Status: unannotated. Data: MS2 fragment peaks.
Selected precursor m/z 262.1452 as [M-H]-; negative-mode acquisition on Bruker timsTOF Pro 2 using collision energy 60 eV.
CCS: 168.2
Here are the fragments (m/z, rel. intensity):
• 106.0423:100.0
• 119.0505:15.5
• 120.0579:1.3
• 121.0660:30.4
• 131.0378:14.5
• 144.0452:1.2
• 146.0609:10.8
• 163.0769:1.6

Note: [M-H]- assumed; M = 262.1452 + 1.0073 = 263.1525 Da.
Mass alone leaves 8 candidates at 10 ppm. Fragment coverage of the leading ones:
C15H21NO3 +1.3 ppm, 100%
C8H21N7OS -1.3 ppm, 76%
C10H22ClN5O +4.5 ppm, 1%
C9H22N5O2P +5.2 ppm, 84%
C8H18FN7O2 +7.1 ppm, 91%
Assigned: C15H21NO3; ppm error +1.3; rings + double bonds 6.
Going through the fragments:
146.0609 C9H8NO-, loss of C6H12O2
131.0378 C8H5NO-, loss of C7H15O2
121.0660 C8H9O-, loss of C7H11NO2
119.0505 C8H7O-, loss of C7H13NO2
106.0423 C7H6O-, loss of C8H14NO2
Match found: C15H21NO3 / CCc1ccc(C(=O)NC2CC(O)C2(C)C)c(O)c1
